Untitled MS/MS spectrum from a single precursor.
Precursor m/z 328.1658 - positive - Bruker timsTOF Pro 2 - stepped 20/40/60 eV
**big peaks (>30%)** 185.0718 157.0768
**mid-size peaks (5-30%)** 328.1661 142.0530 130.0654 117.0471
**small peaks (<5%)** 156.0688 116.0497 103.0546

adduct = [M+H]+
formula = C18H21N3O3
groups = ester, amide, methoxy, benzene ring, piperidine
smiles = COC(=O)C1CCN(C(=O)c2ccc3nc(C)c(C)nc3c2)CC1
